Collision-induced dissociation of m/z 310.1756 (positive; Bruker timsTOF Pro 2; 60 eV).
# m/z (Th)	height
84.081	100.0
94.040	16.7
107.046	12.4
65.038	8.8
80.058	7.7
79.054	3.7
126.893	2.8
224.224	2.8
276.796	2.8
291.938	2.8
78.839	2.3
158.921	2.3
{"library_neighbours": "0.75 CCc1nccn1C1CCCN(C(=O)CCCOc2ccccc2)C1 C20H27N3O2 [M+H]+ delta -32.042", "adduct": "[M+H]+", "neutral_mass": "309.1689", "candidate_formulas": "C15H23N3O4 (-1.7 ppm), C16H24FN3S (+2.7 ppm), C12H24FN3O5 (-5.4 ppm), C18H22F3N (-6.8 ppm), C18H25ClFN (+7.7 ppm); 21 CHNOPSFCl formulas within 10 ppm", "formula": "C15H23N3O4", "precursor_ion": "C15H24N3O4+", "smiles": "COCCC(NC(=O)NC1CCCCNC1=O)c1ccco1"}
